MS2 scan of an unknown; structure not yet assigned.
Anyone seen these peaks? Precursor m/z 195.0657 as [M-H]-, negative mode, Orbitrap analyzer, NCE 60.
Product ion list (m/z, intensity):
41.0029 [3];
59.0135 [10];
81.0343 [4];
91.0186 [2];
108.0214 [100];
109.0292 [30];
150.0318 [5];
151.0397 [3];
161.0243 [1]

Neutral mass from [M-H]-: 195.0657 + 1.0073 = 196.0730 Da.
For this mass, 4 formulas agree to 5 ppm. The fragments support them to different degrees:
C5H13ClN4O2 +1.4 ppm, 8%
C8H14F2OS -1.9 ppm, 10%
C10H12O4 -3.0 ppm, 99%
C11H13FS +4.0 ppm, 0%
m/z 108.0214 unexplained by C8H14F2OS; explained by C10H12O4 as C6H4O2-.
C10H12O4 explains the most fragment signal, so it is taken as the formula (-3.0 ppm, 5 rings plus double bonds).
How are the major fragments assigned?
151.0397 C8H7O3-, loss of C2H4O
150.0318 C8H6O3-, loss of C2H5O
109.0292 C6H5O2-, loss of C4H6O2
108.0214 C6H4O2-, loss of C4H7O2
81.0343 C5H5O-, loss of C5H6O3
How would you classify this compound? Organooxygen compounds / Carbonyl compounds
The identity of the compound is CC(O)CC(=O)c1cc(O)ccc1O, formula C10H12O4.
